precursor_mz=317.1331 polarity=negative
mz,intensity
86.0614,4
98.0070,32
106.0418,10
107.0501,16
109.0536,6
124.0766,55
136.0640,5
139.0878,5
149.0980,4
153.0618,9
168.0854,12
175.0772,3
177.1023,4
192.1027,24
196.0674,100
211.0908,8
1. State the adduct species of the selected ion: [M-H]-
2. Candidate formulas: C17H22N2O2S (+0.6 ppm), C8H23ClN6O5 (-4.6 ppm), C16H27ClO2S (-5.2 ppm); 45 CHNOPSFCl formulas within 10 ppm
3. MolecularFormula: C17H22N2O2S
4. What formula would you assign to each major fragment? 196.0674 C9H12N2OS-, 124.0766 C7H10NO-, 98.0070 C4H4NS-
5. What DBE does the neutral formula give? 8
6. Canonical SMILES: Cc1cnc(C(C)NC(=O)C(C)(C)Cc2ccc(O)cc2)s1
7. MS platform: Bruker timsTOF Pro 2
8. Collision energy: 40 eV
9. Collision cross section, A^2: 173.2
